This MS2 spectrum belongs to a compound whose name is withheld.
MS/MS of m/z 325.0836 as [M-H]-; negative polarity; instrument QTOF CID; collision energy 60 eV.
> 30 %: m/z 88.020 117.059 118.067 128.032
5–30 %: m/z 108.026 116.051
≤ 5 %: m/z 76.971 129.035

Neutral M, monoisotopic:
326.0901
Parent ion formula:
C15H15F2N2O2S-
What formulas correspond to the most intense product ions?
128.032 C6H4F2N-; 118.067 C8H8N-; 116.051 C8H6N-; 76.971 CHO2S-
The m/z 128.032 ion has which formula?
C6H4F2N-
Fragment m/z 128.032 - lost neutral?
C9H11NO2S
MolecularFormula:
C15H16F2N2O2S
RDBE:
8
functional_groups:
aniline nitrogen, sulfonamide, benzene ring, aryl fluoride
Structure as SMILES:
CC(Nc1ccc(F)c(F)c1)c1ccc(NS(C)(=O)=O)cc1
